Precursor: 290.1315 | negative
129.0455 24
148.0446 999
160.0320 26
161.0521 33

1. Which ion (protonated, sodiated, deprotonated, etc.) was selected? [M-H]-
2. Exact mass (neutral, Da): 291.1383
3. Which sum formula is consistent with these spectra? C15H18FN3O2
4. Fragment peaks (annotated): 161.0521 C9H6FN2-, 148.0446 C8H5FN2-
5. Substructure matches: tertiary amine, benzene ring, morpholine, imidazole, aryl fluoride
6. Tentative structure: Fc1cccc2[nH]c(CN3CCOC4(CCOC4)C3)nc12
7. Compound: 9-[(4-fluoro-1H-1,3-benzodiazol-2-yl)methyl]-2,6-dioxa-9-azaspiro[4.5]decane
8. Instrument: Bruker timsTOF Pro 2
9. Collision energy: 60 eV
10. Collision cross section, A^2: 170.0
